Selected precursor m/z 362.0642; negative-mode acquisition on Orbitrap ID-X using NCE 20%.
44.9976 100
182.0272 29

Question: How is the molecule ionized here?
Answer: [M+HCOO]-
Question: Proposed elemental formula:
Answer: C15H15N3OS2
Question: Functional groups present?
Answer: amide; thiophene; pyrazole
Question: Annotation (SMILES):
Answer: O=C(Cc1cccs1)NCCn1ccc(-c2ccsc2)n1
